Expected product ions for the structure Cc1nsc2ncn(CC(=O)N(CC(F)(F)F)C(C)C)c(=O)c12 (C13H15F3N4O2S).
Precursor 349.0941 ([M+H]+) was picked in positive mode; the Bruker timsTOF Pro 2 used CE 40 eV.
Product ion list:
```
80.0317 (6) C2H4F2N+
112.0374 (12) C3H5F3N+
120.0627 (8) C5H8F2N+
140.0325 (64) C4H5F3NO+
140.0688 (33) C5H9F3N+
141.0126 (11)
150.0127 (16)
152.0284 (7)
168.0232 (80)
180.0234 (48)
182.0386 (8) C7H8N3OS+
208.0181 (23) C8H6N3O2S+
250.0267 (7)
266.0216 (8)
307.0477 (100) C10H10F3N4O2S+
349.0947 (42) C13H16F3N4O2S+
```
